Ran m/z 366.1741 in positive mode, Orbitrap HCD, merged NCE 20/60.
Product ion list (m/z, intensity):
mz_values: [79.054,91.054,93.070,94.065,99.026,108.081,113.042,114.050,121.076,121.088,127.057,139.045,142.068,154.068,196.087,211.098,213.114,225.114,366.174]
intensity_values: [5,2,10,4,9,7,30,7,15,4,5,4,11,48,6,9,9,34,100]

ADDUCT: [M+H]+
NEUTRAL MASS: 365.1674
PRECURSOR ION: C20H24N5S+
FORMULA: C20H23N5S
RDBE: 12
SMILES: c1ccc(-c2nc3c(c(NCc4nc(C(C)(C)C)cs4)n2)CCC3)cn1
